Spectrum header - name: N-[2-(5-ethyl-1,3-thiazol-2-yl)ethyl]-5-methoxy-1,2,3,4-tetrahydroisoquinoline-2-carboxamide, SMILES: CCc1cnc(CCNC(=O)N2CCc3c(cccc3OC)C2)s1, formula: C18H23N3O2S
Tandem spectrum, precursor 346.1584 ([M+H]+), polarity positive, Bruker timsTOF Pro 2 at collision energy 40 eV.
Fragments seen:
picco 87.027: 5
picco 127.046: 4
picco 135.081: 19
picco 140.053: 76
picco 147.079: 8
picco 164.108: 39
picco 172.076: 4
picco 175.063: 7
picco 183.059: 100
picco 185.057: 5
picco 190.087: 10
Collision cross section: 188.1
